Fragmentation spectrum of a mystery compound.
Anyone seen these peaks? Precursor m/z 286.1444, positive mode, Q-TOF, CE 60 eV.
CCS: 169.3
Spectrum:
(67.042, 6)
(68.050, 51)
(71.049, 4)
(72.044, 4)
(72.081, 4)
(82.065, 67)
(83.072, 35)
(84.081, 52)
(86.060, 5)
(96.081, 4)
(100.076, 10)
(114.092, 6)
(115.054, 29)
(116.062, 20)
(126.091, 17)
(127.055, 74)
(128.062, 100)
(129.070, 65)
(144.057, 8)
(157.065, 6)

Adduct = [M+H]+
Formula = C17H19NO3
Smiles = O=C(COc1cccc2ccccc12)N1CCCC(O)C1
